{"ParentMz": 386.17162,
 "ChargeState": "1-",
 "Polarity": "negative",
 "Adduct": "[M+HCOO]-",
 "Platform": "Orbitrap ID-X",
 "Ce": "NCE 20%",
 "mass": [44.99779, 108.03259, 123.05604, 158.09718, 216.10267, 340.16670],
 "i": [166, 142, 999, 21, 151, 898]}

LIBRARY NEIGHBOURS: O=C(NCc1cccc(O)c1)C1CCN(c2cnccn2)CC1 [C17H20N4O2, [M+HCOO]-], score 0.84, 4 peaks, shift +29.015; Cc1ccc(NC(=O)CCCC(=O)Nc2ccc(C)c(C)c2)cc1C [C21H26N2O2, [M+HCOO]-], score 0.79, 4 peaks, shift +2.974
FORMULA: C19H23N3O3
NEUTRAL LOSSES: CH2O2 (formic acid from the adduct) to 340.16670
GROUPS: methoxy; urea; benzene ring; pyridine
SMILES: COc1ccc(NC(=O)NC(CC2CCOC2)c2ccccc2)cn1
